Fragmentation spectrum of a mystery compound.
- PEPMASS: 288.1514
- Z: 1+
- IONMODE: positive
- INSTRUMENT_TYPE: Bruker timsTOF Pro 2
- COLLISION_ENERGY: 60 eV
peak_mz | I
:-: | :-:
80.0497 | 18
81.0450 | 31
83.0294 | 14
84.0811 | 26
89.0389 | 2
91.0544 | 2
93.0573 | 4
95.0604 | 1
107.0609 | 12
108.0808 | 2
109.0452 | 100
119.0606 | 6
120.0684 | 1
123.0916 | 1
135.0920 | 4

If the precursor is [M+H]+, then M = 288.1514 - 1.0073 = 287.1441 Da.
16 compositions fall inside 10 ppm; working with C16H18FN3O (+2.6 ppm; RDBE 9).
Which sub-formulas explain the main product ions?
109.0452 C7H6F+, loss of C9H13N3O; fluorobenzyl
107.0609 C6H7N2+, loss of C10H12FNO
84.0811 C5H10N+, loss of C11H9FN2O; tetrahydropyridinium (piperidine type)
81.0450 C4H5N2+, loss of C12H14FNO
80.0497 C5H6N+, loss of C11H13FN2O
Correct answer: O=C(Cc1ccc(F)cc1)N1CCCCC1c1cn[nH]c1 with formula C16H18FN3O
